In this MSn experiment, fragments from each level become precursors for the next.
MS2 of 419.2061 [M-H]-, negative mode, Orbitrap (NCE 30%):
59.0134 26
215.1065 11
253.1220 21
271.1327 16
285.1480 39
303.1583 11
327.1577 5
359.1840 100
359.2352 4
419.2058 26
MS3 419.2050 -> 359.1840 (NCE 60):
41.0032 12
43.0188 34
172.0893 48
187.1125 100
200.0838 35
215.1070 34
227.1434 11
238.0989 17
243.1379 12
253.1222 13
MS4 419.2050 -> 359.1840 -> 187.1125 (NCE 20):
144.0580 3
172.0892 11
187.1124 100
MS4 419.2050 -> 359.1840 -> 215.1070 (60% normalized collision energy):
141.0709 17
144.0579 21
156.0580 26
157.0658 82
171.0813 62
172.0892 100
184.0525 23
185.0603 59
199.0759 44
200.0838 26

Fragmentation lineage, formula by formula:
C23H31O7- -(C2H4O2)-> C21H27O5- -(C8H12O4)-> C13H15O-
C23H31O7- -(C2H4O2)-> C21H27O5- -(C7H12O3)-> C14H15O2-
{"formula": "C23H32O7", "class": "Diterpenoids", "smiles": "O=C(OC)C1(C)CCC(O)C2(C)c3c(O)cc(C(C)C)cc3C(O)C(OC(C)=O)C12"}
